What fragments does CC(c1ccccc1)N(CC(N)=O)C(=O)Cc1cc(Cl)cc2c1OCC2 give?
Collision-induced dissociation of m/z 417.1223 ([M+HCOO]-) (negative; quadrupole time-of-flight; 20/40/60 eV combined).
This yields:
dominant (>30%): 193.0066 203.0830
intermediate (5-30%): 203.0759 248.0351
minor (<5%): 204.0729
Collision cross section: 267.7
